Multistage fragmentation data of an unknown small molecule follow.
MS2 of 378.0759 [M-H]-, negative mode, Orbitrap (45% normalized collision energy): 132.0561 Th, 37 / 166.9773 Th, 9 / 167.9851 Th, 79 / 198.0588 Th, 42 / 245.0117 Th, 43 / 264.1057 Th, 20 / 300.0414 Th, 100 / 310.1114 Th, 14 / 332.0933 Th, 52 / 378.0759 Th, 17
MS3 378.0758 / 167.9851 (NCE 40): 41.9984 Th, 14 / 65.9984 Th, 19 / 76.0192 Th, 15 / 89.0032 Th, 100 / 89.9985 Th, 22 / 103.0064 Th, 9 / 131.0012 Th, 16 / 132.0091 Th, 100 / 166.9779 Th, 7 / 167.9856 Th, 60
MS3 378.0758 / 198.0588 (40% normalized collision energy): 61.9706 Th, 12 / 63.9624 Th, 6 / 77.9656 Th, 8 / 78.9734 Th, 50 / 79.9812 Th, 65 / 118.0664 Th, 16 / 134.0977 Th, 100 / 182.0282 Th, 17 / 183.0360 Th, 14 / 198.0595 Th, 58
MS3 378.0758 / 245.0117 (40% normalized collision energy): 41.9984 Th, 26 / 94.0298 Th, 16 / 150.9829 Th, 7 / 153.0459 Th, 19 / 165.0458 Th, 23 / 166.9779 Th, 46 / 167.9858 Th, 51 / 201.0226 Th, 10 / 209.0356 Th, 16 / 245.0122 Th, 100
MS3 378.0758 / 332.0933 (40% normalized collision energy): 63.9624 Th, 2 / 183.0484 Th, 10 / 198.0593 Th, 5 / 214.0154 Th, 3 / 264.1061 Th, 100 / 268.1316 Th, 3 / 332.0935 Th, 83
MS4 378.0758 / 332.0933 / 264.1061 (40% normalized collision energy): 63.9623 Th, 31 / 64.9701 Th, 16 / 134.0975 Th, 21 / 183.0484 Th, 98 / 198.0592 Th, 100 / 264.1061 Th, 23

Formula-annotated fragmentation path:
C19H13ClN5O2-, minus C12H10N4 gives C7H3ClNO2-
C19H13ClN5O2-, minus C7H7N3 gives C12H6ClN2O2-
Question: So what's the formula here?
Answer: C19H14ClN5O2
Question: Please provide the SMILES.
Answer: Clc1cc(NC(=O)c2cnc3n[nH]c(C)c3c2)ccc1Oc1ccncc1
Question: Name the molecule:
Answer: N-[3-chloro-4-(pyridin-4-yloxy)phenyl]-3-methyl-2H-pyrazolo[3,4-b]pyridine-5-carboxamide
